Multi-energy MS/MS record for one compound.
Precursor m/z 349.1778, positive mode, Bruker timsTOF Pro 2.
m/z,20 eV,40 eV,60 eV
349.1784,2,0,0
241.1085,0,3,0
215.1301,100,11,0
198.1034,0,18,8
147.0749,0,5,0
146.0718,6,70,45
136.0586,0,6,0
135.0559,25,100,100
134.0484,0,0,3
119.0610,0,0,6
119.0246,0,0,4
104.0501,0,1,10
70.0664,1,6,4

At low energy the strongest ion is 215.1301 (C12H15N4+), but at high energy 135.0559 (C7H7N2O+) outgrows it.
What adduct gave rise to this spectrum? [M+H]+
Neutral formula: C19H20N6O
SMILES: Cc1cc(NC(=O)N2CCCC2c2nc(-c3ccccc3)n[nH]2)ccn1
